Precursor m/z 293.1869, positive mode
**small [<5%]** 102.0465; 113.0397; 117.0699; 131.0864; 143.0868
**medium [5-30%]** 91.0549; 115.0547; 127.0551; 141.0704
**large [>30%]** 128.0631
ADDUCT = [M+H]+
FORMULA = C16H24N2O3
PRECURSOR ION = C16H25N2O3+
FRAGMENTS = 141.0704 C11H9+; 128.0631 C10H8+; 127.0551 C10H7+; 115.0547 C9H7+; 91.0549 C7H7+
SMILES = CCC(CO)NC(=O)NCC1CCOC1c1ccccc1
INSTRUMENT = Bruker timsTOF Pro 2
COLLISION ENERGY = 60 eV
CCS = 170.7
